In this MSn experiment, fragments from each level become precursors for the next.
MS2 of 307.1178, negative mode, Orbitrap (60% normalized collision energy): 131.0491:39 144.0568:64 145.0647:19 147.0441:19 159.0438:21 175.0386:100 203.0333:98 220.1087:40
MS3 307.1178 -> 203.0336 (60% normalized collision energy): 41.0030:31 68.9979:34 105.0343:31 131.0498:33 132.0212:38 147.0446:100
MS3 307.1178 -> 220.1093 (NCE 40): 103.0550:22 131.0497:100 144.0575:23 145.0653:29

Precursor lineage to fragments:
C16H19O6- -(C5H12O2)-> C11H7O4-
C16H19O6- -(C3H3O3)-> C13H16O3-
adduct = [M-H]-
formula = C16H20O6
smiles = O(CCOC)CCc1c(C)c2cc(OC)c(O)cc2oc1=O
